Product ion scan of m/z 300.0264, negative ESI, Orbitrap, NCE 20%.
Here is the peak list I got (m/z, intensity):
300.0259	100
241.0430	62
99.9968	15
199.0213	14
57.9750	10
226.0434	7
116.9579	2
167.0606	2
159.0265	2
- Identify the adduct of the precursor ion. [M-H]-
- Candidate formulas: C11H7ClF3N5 (-1.8 ppm), C14H11N3OS2 (-2.3 ppm), C6H10ClF2N7OS (+4.2 ppm); 31 CHNOPSFCl formulas within 5 ppm
- Provide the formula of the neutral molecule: C14H11N3OS2
- Which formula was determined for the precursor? C14H10N3OS2-
- Enter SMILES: O=C(CSc1ccc2ccccc2c1)Nc1nncs1
